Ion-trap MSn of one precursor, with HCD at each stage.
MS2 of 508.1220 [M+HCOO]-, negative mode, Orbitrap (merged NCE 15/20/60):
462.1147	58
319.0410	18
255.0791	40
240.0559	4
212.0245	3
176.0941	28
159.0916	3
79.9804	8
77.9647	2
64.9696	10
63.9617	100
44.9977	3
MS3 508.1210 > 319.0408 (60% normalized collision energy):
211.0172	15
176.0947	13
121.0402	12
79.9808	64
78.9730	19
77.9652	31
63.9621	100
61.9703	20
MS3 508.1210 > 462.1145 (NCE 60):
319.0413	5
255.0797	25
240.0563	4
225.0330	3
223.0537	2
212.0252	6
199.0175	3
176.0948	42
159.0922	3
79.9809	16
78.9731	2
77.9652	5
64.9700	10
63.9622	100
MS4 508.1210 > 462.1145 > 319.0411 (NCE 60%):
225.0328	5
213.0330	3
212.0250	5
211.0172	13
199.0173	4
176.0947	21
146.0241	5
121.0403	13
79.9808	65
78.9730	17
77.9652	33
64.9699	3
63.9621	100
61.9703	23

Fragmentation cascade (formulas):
C22H26N3O7S2- -(CH2O2)-> C21H24N3O5S2- -(C10H9N)-> C11H15N2O5S2-
{"formula": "C21H25N3O5S2", "smiles": "COc1ccc(N2CCCCS2(=O)=O)cc1S(=O)(=O)NCCc1c[nH]c2ccccc12"}
